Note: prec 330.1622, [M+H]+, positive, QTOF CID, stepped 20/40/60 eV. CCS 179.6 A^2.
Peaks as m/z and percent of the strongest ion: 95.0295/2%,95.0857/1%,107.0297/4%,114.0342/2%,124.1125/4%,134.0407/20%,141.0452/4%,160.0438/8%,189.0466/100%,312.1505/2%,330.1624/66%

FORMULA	C18H20FN3O2
SMILES	O=C(c1ccn(-c2cccc(F)c2)n1)N1CC2CCCC2(CO)C1
